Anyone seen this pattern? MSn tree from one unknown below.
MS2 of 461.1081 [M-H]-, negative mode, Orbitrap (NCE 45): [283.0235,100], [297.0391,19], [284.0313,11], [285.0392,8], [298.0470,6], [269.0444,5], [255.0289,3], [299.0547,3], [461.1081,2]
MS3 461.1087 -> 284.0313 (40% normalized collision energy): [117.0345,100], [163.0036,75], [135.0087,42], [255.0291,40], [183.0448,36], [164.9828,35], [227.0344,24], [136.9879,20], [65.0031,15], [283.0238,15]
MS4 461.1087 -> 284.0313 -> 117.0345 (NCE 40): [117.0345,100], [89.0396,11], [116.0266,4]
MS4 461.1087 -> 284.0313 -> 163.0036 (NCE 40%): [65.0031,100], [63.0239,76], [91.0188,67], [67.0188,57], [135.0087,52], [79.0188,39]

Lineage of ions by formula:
C22H21O11- -(C7H13O5)-> C15H8O6-
formula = C22H22O11
class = Phenylpropanoids and polyketides > Flavonoids > Flavonoid glycosides
np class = Shikimates and Phenylpropanoids / Flavonoids
name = Homoplantaginin
smiles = COc1c(OC2OC(CO)C(O)C(O)C2O)cc2oc(-c3ccc(O)cc3)cc(=O)c2c1O
reported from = Salvia rosmarinus, Scutellaria albida, among others
